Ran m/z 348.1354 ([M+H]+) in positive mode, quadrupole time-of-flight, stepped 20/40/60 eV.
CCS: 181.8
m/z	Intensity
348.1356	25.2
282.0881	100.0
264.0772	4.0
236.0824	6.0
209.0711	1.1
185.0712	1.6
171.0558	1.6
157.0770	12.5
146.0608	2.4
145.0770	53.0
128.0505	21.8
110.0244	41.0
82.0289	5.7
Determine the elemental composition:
C20H17N3O3
Structure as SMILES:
O=C(CN1C(=O)C2C3C=CC(C3)C2C1=O)Nc1ccc2ccccc2n1
Name:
2-{3,5-dioxo-4-azatricyclo[5.2.1.0,2,6]dec-8-en-4-yl}-N-(quinolin-2-yl)acetamide
